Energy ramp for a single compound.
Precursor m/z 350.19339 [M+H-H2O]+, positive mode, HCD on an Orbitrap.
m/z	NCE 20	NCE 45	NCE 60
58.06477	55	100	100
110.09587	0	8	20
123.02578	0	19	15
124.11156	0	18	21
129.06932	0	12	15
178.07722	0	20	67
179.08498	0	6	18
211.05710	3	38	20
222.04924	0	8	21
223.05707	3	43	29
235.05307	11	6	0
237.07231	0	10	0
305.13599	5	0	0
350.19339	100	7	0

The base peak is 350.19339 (C23H28NS+) when the collision energy is low and 58.06477 (C3H8N+) when it is high.
- Assign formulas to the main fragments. 237.07231 C16H13S+; 223.05707 C15H11S+; 222.04924 C15H10S+; 211.05710 C14H11S+; 179.08498 C14H11+; 178.07722 C14H10+; 129.06932 C10H9+; 124.11156 C8H14N+
- Formula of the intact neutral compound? C23H29NOS
- Write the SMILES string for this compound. CN(C)CC1CCCCC1C1(O)c2ccccc2CSc2ccccc21
- Known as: 11-)2-)(dimethylamino)methyl(cyclohexyl(-6H-benzo)c()1(benzothiepin-11-ol
